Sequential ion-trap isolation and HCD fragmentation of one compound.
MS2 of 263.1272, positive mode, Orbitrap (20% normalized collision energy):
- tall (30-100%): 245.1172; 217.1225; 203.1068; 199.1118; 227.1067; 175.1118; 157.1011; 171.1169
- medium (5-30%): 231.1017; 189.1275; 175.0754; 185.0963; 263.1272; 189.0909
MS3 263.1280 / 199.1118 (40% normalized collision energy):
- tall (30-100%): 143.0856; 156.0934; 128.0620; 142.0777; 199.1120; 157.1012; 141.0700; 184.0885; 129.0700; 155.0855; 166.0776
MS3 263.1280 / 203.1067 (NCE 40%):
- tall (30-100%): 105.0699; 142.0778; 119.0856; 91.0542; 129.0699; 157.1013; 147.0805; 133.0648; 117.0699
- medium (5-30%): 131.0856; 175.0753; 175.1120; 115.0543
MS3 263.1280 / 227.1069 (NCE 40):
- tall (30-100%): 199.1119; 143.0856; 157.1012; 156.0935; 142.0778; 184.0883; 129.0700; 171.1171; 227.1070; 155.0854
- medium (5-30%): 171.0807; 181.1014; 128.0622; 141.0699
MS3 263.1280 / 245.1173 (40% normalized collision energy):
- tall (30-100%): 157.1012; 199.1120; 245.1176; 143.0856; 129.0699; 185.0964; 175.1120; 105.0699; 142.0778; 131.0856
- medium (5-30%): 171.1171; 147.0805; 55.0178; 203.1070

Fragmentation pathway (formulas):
C15H19O4+, minus CH4O3 gives C14H15O+
C15H19O4+, minus C2H4O2 gives C13H15O2+
C15H19O4+, minus H4O2 gives C15H15O2+
C15H19O4+, minus H2O gives C15H17O3+
{"adduct": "[M+H]+", "formula": "C15H18O4", "smiles": "C=C1C(=O)OC2C1CCC(C)=C1CCC(=O)OC12C", "name": "Psilostachyin B"}
